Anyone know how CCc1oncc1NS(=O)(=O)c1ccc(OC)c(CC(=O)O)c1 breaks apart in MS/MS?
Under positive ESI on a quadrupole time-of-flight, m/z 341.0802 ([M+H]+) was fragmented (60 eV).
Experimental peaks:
77.0395[1.00] "C6H5+"
79.0553[0.33] "C6H7+"
81.0714[0.13]
91.0559[0.07]
93.0340[0.07]
94.0426[0.41]
105.0348[0.40] "C7H5O+"
107.0493[0.17] "C7H7O+"
109.0652[0.31] "C7H9O+"
121.0291[0.18] "C7H5O2+"
134.0369[0.14] "C8H6O2+"
137.0616[0.07]
CCS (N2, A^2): 169.1
